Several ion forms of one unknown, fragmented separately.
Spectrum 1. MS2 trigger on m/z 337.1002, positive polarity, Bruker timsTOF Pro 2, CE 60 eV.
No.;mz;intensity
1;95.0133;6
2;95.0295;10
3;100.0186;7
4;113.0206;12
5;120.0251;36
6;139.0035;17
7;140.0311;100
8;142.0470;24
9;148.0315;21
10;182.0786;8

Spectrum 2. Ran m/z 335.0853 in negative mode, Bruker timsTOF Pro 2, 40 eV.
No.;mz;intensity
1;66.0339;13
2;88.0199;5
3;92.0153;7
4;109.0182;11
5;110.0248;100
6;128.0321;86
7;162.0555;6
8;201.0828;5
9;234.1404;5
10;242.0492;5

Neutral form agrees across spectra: 336.0929 from 337.1002 as [M+H]+; 336.0926 from 335.0853 as [M-H]-.
{"formula": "C16H14F2N2O4", "fragments": "from the [M-H]- precursor, 162.0555 C9H8NO2-, 128.0321 C6H4F2N-, 110.0248 C5H4NO2-, 66.0339 C4H4N-", "smiles": "O=C(O)c1ccc(C(=O)NC2CCN(c3c(F)cccc3F)C2)o1", "name": "5-{[1-(2,6-difluorophenyl)pyrrolidin-3-yl]carbamoyl}furan-2-carboxylic acid"}
